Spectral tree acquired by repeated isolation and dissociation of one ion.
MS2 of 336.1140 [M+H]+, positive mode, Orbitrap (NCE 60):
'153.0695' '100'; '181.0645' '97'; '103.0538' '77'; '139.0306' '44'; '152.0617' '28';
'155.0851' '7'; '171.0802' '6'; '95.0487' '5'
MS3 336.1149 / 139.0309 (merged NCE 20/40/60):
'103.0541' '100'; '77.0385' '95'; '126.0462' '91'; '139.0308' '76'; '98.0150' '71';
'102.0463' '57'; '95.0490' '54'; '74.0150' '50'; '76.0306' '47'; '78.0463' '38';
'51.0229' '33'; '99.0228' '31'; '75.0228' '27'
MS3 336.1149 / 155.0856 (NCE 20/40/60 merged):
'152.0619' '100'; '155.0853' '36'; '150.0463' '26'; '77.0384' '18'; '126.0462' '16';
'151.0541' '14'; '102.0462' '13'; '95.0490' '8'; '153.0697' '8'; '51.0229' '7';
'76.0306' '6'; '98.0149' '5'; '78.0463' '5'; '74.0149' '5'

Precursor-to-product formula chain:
C21H19ClNO+, minus C13H11NO gives C8H8Cl+
C21H19ClNO+, minus C9H8ClNO gives C12H11+
Chemical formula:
C21H18ClNO
Which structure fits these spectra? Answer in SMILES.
O=C(NCCc1cccc(Cl)c1)c1ccc(-c2ccccc2)cc1
